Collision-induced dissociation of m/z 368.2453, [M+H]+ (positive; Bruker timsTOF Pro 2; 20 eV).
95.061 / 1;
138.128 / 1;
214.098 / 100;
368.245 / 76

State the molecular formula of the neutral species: C21H29N5O. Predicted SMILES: Cn1cc(CNc2ccc(C(=O)NCC3CCN(C4CC4)CC3)cc2)cn1. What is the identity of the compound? N-[(1-cyclopropylpiperidin-4-yl)methyl]-4-{[(1-methyl-1H-pyrazol-4-yl)methyl]amino}benzamide.
